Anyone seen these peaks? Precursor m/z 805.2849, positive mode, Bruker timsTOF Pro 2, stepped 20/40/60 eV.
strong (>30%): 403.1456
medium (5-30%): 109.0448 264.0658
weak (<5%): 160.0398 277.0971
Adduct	[2M+H]+
Formula	C24H19FN2O3
Smiles	CN(Cc1ccccc1F)C(=O)c1cccc(CN2C(=O)c3ccccc3C2=O)c1
